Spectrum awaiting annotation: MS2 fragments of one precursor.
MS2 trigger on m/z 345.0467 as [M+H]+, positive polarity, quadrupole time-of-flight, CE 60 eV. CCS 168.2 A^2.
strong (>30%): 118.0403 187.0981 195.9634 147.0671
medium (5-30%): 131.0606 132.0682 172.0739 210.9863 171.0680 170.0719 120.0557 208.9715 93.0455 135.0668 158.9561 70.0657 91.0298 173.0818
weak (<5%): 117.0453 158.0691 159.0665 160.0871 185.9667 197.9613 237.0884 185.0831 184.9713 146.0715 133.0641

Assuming [M+H]+, subtracting the adduct gives 345.0467 - 1.0073 = 344.0394 Da for the neutral.
Allowing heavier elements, C14H13BrN6 fits at +2.7 ppm (RDBE 11).
Assign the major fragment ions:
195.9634 C7H5BrN2+, loss of C7H9N4
187.0981 C10H11N4+, loss of C4H3BrN2
172.0739 C9H8N4+, loss of C5H6BrN2
147.0671 C7H7N4+, loss of C7H7BrN2
132.0682 C8H8N2+, loss of C6H6BrN4
131.0606 C8H7N2+, loss of C6H7BrN4
118.0403 C6H4N3+, loss of C8H10BrN3
Our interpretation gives 5-bromo-2-(1-{7H-pyrrolo[2,3-d]pyrimidin-4-yl}pyrrolidin-2-yl)pyrimidine (C14H13BrN6): Brc1cnc(C2CCCN2c2ncnc3[nH]ccc23)nc1
Stereochemistry: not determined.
